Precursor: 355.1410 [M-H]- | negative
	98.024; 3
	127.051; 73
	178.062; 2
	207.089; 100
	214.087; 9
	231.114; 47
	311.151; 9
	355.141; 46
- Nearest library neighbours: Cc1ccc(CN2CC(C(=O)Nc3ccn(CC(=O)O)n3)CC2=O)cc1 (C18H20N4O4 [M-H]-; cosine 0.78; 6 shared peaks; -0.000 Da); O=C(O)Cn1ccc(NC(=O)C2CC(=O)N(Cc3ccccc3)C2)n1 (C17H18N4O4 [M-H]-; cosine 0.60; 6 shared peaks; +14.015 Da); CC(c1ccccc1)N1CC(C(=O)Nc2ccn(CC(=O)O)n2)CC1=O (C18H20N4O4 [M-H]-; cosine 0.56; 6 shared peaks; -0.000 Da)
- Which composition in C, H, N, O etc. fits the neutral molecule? C18H20N4O4
- Assign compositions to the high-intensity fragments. 311.151 C17H19N4O2-; 231.114 C13H15N2O2-; 214.087 C13H12NO2-; 207.089 C9H11N4O2-; 127.051 C5H7N2O2-
- Neutral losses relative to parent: CO2 (carbon dioxide) to 311.151
- What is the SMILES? O=C(O)Cn1ccc(NC(=O)C2CC(=O)N(CCc3ccccc3)C2)n1
- Annotated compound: 2-{3-[5-oxo-1-(2-phenylethyl)pyrrolidine-3-amido]-1H-pyrazol-1-yl}acetic acid
- Instrument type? Bruker timsTOF Pro 2
- CE: 20 eV
- CCS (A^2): 182.4
